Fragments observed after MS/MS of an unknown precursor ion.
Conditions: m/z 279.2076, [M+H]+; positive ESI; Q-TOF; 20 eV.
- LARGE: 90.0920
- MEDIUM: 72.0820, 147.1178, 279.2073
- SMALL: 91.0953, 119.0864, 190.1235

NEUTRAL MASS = 278.1994
PRECURSOR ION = C16H27N2O2+
FRAGMENTS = 147.1178 C11H15+; 119.0864 C9H11+; 90.0920 C4H12NO+; 72.0820 C4H10N+
FORMULA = C16H26N2O2
SMILES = CCN(CCO)C(=O)NC(C)Cc1ccc(C)cc1C
